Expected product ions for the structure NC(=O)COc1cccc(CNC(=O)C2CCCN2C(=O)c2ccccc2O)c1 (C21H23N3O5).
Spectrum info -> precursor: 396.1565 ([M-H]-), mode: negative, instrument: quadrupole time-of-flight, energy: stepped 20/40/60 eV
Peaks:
[m/z 92.0504 I 3 "C6H6N-", m/z 114.0566 I 13, m/z 118.0297 I 2 "C7H4NO-", m/z 190.0897 I 5 "C11H12NO2-", m/z 218.1301 I 19 "C12H16N3O-", m/z 219.1140 I 10 "C12H15N2O2-", m/z 223.0660 I 13, m/z 276.1354 I 8 "C14H18N3O3-", m/z 299.1042 I 7 "C16H15N2O4-", m/z 396.1570 I 100 "C21H22N3O5-"]
